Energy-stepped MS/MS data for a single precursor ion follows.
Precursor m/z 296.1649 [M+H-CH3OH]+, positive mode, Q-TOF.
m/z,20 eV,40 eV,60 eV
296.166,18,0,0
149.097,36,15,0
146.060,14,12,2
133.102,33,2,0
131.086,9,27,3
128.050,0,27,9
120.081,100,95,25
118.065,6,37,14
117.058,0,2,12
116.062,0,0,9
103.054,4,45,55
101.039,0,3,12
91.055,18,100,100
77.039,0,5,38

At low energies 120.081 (C8H10N+) dominates the spectrum; 91.055 (C7H7+) does so at high energies.
Q: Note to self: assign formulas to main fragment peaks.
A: 149.097 C10H13O+; 146.060 C9H8NO+; 133.102 C10H13+; 131.086 C10H11+; 128.050 C9H6N+; 120.081 C8H10N+; 118.065 C8H8N+; 117.058 C8H7N+
Q: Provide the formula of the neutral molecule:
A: C20H25NO3
Q: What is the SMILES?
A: COC(CNC(=O)C(C)(O)C(C)c1ccccc1)c1ccccc1
